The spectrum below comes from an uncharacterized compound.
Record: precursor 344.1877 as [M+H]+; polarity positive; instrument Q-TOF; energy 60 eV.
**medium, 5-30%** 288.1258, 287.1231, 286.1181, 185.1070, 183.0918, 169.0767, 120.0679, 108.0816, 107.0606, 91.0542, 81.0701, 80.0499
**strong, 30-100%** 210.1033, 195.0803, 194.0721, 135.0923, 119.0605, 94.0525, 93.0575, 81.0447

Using [M+H]+, the arithmetic 344.1877 - 1.0073 gives 343.1804 Da for M.
37 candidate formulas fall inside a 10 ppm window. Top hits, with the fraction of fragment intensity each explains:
C18H22FN5O -1.2 ppm, 95%
C21H21N5 +2.1 ppm, 95%
C20H26ClN3 -3.2 ppm, 89%
C18H25N5S -7.7 ppm, 95%
Parsimony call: C21H21N5 (+2.1 ppm, RDBE 14) beats C18H25N5S, which covers the fragments equally but needs more heteroatom kinds.
Fragments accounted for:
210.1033 C13H12N3+, loss of C8H10N2
195.0803 C12H9N3+, loss of C9H13N2
135.0923 C8H11N2+, loss of C13H11N3
94.0525 C5H6N2+, loss of C16H16N3
81.0447 C4H5N2+, loss of C17H17N3
Pretty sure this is 4-{1-cyclopropyl-1H,4H,5H,6H,7H-imidazo[4,5-c]pyridin-5-yl}-6,8-dimethylquinoline-3-carbonitrile, C21H21N5, SMILES c12cc(C)cc(C)c1ncc(C#N)c2N1CCc2c(ncn2C2CC2)C1.
